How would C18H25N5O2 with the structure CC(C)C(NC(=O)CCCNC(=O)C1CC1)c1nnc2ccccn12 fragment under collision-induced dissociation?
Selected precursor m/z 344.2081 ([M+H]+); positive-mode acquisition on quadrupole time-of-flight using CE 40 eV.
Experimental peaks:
large [above 30% of base peak]:
174.103, 120.056
medium [5-30%]:
191.129, 93.045, 69.033
small [below 5%]:
159.079
Collision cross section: 180.6
